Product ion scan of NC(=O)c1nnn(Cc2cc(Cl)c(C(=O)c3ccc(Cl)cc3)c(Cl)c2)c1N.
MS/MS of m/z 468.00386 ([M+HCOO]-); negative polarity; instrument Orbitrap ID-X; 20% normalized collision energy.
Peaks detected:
+++ [above 30% of base peak]:
110.03538 / 350.98428 / 421.99665
++ [5-30%]:
83.02454 / 315.00810 / 351.96744 / 358.01355 / 378.99055
+ [below 5%]:
41.99808 / 282.94760
